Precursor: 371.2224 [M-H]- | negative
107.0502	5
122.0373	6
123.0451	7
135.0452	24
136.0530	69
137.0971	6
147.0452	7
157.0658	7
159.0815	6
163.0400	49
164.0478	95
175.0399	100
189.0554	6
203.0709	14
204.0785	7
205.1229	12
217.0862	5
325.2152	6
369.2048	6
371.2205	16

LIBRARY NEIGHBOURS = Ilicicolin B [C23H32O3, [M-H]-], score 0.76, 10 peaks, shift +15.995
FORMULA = C23H32O4
FRAGMENTS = 203.0709 C12H11O3-; 164.0478 C9H8O3-; 163.0400 C9H7O3-; 136.0530 C8H8O2-; 135.0452 C8H7O2-
NAME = LL-Z1272.Episilon
SMILES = CC(=CCc1c(O)cc(C)c(C=O)c1O)CCC1(C)C(C)CCC(=O)C1C
INSTRUMENT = Orbitrap ID-X
COLLISION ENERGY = 60% (normalized)
